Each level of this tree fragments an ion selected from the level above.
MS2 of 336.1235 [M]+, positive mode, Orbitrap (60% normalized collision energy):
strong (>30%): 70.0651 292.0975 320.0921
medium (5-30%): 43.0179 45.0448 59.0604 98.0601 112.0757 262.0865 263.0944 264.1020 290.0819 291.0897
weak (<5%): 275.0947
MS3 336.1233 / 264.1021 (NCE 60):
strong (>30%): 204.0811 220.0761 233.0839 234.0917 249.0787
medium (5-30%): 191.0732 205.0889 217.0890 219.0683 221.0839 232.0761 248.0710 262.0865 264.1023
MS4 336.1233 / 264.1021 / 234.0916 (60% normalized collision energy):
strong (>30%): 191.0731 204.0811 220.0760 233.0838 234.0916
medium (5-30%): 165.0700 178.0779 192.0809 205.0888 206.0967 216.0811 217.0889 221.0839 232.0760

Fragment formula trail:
C20H18NO4+, minus C3H4O2 gives C17H14NO2+, minus CH2O gives C16H12NO+
Neutral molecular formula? C20H18NO4+. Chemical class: Protoberberine alkaloids and derivatives. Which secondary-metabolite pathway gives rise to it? Alkaloids / Tyrosine alkaloids / Protoberberine alkaloids. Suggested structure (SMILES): COc1cc2c(cc1OC)-c1cc3ccc4c(c3c[n+]1CC2)OCO4. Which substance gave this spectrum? Epiberberine. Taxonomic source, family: Ranunculaceae.
